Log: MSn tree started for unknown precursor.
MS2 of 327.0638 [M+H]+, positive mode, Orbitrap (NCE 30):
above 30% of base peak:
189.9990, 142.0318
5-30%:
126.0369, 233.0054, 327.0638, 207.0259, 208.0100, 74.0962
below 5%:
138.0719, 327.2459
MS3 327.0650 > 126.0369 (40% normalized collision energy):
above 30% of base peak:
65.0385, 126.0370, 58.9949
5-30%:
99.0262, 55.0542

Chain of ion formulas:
C11H17F2N2O3S2+ -(C5H9F2NO3S)-> C6H8NS+
- Assigned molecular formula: C11H16F2N2O3S2
- Best-matching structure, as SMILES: Cc1ncsc1CCS(=O)(=O)NC(=O)C(C)C(C)(F)F
